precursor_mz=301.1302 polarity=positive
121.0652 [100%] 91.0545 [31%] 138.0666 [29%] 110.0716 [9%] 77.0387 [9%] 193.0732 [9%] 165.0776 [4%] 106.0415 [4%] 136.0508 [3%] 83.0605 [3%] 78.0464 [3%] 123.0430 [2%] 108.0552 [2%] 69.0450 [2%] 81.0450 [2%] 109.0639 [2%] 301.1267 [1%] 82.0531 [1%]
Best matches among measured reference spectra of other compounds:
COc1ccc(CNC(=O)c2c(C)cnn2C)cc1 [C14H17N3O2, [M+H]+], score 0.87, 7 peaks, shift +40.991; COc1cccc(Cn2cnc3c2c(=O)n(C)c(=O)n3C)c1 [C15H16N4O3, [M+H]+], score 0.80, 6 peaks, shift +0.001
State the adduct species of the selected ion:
[M+H]+
Formula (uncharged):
C15H16N4O3
Annotate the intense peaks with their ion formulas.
193.0732 C8H9N4O2+, 165.0776 C7H9N4O+, 121.0652 C8H9O+, 91.0545 C7H7+, 77.0387 C6H5+
Is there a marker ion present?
91.0545 = benzyl/tropylium; 77.0387 = phenyl
Any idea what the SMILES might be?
COc1cccc(Cn2c(=O)c3c(ncn3C)n(C)c2=O)c1
Which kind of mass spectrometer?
Bruker timsTOF Pro 2
CE:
40 eV
CCS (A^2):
174.1
